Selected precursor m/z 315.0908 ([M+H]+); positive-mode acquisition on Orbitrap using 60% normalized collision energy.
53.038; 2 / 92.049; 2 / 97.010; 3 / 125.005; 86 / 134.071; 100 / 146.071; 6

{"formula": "C15H14N4O2S", "smiles": "c1(NC(=O)CNC(=O)c2sccc2C)nc2ccccc2[nH]1", "name": "N-(1H-1,3-BENZODIAZOL-2-YL)-2-[(3-METHYLTHIOPHEN-2-YL)FORMAMIDO]ACETAMIDE"}
